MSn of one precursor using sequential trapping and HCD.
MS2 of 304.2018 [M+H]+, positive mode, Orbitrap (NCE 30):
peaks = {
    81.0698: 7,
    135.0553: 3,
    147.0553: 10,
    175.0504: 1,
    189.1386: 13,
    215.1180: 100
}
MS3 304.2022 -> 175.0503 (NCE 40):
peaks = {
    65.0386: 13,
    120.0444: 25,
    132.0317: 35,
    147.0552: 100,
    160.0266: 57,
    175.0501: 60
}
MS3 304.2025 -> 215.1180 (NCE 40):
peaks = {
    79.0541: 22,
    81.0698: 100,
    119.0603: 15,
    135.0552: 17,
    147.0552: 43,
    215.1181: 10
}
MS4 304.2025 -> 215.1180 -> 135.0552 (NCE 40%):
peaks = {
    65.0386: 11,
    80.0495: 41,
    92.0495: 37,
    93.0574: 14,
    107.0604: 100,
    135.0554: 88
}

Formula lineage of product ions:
C17H26N3O2+ -(C4H11NO)-> C13H15N2O+ -(C6H8)-> C7H7N2O+
- Which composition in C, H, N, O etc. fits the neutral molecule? C17H25N3O2
- What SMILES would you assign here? CC(O)CCNC(=O)Nc1ccccc1N1CC2CCC1C2
